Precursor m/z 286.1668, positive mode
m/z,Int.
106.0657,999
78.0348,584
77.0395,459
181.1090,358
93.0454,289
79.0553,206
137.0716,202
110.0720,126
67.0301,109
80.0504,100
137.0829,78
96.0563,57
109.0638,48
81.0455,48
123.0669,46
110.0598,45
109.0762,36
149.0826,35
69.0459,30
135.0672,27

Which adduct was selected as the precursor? [M+H]+
Which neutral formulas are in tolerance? C15H19N5O (+2.0 ppm), C15H27NS2 (+3.6 ppm), C14H24ClN3O (-4.4 ppm), C10H25FN3O3P (-7.8 ppm); 15 CHNOPSFCl formulas within 10 ppm
Candidate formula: C15H19N5O
Putative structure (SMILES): CC(Nc1cc(N2CCOCC2)ncn1)c1cccnc1
Instrument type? Bruker timsTOF Pro 2
Which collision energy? 60 eV
CCS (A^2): 169.9
